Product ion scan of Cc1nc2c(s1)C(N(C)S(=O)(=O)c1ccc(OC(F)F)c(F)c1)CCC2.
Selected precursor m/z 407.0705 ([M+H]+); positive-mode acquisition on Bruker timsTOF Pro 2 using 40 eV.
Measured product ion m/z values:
+++ (> 30 %): m/z 153.057; 154.057; 167.064; 182.088; 407.072
++ (5–30 %): m/z 139.034; 149.108; 152.054; 181.080
+ (≤ 5 %): m/z 113.030; 126.038
CCS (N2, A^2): 189.8
